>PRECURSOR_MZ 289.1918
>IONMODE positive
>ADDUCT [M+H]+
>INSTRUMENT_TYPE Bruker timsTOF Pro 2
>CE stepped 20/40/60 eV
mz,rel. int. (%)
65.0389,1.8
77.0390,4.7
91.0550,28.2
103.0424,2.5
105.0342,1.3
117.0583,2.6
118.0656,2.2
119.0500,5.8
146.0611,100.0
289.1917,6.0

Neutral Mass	288.1838
Candidate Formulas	C17H24N2O2 (+2.6 ppm), C15H29O3P (-3.2 ppm), C12H24F4N2O (+7.1 ppm), C12H22F2N6 (-10.0 ppm); 11 CHNOPSFCl formulas within 10 ppm
Formula	C17H24N2O2
Precursor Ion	C17H25N2O2+
Groups	methoxy; secondary amine; nitrile; benzene ring
Smiles	COc1ccc(CNCC2CCOC2C(C)C)cc1C#N
Name	2-methoxy-5-[({[(2R,3R)-2-(propan-2-yl)oxolan-3-yl]methyl}amino)methyl]benzonitrile
